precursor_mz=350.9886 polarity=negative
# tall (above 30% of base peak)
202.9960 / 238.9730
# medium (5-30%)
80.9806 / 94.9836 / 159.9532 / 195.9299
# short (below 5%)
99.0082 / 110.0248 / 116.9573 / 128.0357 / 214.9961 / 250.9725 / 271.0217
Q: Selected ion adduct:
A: [M-H]-
Q: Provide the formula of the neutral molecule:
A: C11H13ClN2O5S2
Q: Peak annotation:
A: 238.9730 C6H8ClN2O2S2-; 202.9960 C6H7N2O2S2-; 80.9806 C4HS-
Q: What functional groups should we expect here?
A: carboxylic acid; lactam; sulfonamide; thiophene; aryl chloride
Q: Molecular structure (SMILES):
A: N1(CCNS(=O)(=O)c2ccc(Cl)s2)CC(C(=O)O)CC1=O
Q: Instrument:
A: Bruker timsTOF Pro 2
Q: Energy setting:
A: 40 eV
Q: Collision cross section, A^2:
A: 170.7
